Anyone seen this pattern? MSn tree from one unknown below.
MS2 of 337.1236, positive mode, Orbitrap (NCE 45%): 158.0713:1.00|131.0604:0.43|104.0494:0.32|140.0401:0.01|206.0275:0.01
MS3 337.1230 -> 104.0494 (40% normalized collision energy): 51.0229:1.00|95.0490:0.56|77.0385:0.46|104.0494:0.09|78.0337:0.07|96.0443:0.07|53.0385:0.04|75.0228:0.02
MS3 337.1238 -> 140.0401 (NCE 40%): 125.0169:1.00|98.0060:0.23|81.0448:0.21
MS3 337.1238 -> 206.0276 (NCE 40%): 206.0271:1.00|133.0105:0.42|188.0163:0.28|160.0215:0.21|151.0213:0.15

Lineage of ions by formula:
C17H17N6S+ -(C10H11N5S)-> C7H6N+
adduct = [M+H]+
formula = C17H16N6S
smiles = CCc1cc2c(NCc3ccc(-n4cncn4)cc3)ncnc2s1
